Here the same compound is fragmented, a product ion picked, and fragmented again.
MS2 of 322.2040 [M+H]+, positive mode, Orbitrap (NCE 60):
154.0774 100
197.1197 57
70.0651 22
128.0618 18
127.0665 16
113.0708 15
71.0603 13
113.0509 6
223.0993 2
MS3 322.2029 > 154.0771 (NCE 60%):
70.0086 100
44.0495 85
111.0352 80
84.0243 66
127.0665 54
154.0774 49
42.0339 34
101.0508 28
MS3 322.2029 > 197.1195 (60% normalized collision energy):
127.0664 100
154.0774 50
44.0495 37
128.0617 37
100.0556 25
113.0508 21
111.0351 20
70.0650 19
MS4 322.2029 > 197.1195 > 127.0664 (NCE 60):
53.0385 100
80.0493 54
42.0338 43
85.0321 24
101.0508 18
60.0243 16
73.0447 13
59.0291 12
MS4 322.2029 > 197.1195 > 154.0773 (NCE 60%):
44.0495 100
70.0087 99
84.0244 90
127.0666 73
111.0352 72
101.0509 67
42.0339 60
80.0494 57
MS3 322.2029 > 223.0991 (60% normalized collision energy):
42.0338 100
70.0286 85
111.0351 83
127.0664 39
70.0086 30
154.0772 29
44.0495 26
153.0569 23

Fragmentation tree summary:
C16H25FN5O+ -(C9H16N2O)-> C7H9FN3+
C16H25FN5O+ -(C7H11NO)-> C9H14FN4+ -(C2H5N)-> C7H9FN3+
C16H25FN5O+ -(C6H13N)-> C10H12FN4O+
Question: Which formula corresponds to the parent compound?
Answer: C16H24FN5O
Question: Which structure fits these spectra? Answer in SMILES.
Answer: Cc1ncnc(N2CCN(C(=O)NC3CCCCC3)CC2)c1F
